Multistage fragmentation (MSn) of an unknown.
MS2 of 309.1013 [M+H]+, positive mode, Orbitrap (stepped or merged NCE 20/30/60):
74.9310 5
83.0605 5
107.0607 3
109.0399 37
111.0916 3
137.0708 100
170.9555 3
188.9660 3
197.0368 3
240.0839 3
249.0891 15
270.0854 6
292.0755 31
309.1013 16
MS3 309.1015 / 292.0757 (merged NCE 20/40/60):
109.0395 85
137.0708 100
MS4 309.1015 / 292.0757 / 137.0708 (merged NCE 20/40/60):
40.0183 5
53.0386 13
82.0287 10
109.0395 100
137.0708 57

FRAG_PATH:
C13H17N4O3S+, minus H3N gives C13H14N3O3S+, minus C6H5NO2S gives C7H9N2O+
1. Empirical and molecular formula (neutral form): C13H16N4O3S
2. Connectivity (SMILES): CCn1ncc(C(=O)Nc2ccc(S(N)(=O)=O)cc2)c1C
3. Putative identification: 1-ethyl-5-methyl-N-(4-sulfamoylphenyl)-1H-pyrazole-4-carboxamide
